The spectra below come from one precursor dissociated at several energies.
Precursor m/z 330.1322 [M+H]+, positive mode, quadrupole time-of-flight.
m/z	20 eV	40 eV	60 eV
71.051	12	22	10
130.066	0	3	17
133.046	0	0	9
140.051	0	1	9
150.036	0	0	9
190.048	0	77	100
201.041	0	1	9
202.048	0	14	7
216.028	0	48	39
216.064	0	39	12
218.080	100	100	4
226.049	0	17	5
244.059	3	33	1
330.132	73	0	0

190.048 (C8H7F3NO+) becomes the base peak at high energy, while 218.080 (C10H11F3NO+) holds that role at low energy.
Formula	C16H18F3NO3
Smiles	c12ccc(OC(F)(F)F)cc1CCCN2C(=O)CC1CCCO1
